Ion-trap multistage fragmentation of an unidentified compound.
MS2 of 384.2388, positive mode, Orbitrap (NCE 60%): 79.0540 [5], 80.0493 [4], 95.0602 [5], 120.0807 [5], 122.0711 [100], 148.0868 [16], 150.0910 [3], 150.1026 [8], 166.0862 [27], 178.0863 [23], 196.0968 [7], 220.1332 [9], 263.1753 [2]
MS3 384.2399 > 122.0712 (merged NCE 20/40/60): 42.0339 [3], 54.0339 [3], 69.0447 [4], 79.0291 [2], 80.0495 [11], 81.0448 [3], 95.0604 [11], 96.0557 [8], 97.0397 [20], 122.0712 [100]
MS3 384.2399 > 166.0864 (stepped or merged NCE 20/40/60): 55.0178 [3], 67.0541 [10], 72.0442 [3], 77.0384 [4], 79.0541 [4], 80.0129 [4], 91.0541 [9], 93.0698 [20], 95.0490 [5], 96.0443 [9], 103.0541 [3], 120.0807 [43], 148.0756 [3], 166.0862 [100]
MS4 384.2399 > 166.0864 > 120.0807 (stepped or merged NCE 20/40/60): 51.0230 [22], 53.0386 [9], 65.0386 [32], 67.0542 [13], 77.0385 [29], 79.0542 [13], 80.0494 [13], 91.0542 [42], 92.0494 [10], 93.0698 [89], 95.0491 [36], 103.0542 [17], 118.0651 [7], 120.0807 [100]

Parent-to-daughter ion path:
C21H30N5O2+ -(C15H22N2O2)-> C6H8N3+
C21H30N5O2+ -(C12H18N4)-> C9H12NO2+ -(CH2O2)-> C8H10N+
Adduct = [M+H]+
Formula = C21H29N5O2
Name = Tandospirone
Smiles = O=C1C2C3CCC(C3)C2C(=O)N1CCCCN1CCN(c2ncccn2)CC1
